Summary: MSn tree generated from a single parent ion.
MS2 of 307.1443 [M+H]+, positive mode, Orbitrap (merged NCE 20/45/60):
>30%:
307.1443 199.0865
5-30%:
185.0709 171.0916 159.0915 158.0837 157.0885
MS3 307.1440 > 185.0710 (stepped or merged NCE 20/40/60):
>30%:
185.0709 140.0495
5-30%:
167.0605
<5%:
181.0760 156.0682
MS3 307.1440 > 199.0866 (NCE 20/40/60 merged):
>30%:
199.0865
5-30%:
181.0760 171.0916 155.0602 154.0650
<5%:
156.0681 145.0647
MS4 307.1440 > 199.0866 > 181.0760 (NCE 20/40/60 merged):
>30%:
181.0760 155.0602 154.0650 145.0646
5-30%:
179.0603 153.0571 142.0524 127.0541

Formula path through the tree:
C19H19N2O2+ -(C8H10O)-> C11H9N2O+
C19H19N2O2+ -(C7H8O)-> C12H11N2O+ -(H2O)-> C12H9N2+
1. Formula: C19H18N2O2
2. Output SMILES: Cc1cccc(OCC(=O)Nc2cccc3nc(C)ccc23)c1
